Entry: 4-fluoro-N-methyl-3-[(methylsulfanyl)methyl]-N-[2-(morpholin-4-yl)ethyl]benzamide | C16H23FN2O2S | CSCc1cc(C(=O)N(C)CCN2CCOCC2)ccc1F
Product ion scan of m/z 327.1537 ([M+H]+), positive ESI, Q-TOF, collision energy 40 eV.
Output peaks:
- big peaks (30-100%): 193.091 [C11H12FNO+] 240.086 [C12H15FNOS+]
- mid-size peaks (5-30%): 136.033 [C8H5FO+]
- small peaks (0-5%): 183.029 [C9H8FOS+] 242.084
CCS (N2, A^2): 179.3
